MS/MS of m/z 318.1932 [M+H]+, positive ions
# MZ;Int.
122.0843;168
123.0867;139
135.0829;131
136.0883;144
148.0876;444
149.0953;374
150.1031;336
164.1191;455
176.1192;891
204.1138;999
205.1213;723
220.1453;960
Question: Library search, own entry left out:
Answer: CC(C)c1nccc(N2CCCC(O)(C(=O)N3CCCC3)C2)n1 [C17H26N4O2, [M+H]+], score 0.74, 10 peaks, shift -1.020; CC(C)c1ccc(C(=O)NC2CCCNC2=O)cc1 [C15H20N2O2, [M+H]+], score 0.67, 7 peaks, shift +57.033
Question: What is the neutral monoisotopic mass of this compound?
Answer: 317.1852
Question: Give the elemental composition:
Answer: C16H23N5O2
Question: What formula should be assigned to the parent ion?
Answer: C16H24N5O2+
Question: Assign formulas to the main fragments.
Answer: 220.1453 C12H18N3O+, 204.1138 C11H14N3O+, 176.1192 C10H14N3+, 164.1191 C9H14N3+, 148.0876 C8H10N3+
Question: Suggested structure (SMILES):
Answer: Cc1noc(CC2(O)CCCN(c3cc(C(C)C)ncn3)C2)n1
Question: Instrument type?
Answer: Bruker timsTOF Pro 2
Question: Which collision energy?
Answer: 60 eV
Question: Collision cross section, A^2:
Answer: 175.6
